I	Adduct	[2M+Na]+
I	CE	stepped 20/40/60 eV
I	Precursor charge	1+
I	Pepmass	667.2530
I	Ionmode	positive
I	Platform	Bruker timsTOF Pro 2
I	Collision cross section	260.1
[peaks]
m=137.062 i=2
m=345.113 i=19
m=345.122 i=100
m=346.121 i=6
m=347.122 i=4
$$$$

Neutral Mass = 322.1317
Formula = C19H18N2O3
Fragments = 345.122 C19H18N2NaO3+
Groups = amide, alcohol, methoxy, benzene ring, pyridine
Smiles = COc1ccc(NC(=O)c2ccc3nc(C)ccc3c2)cc1CO
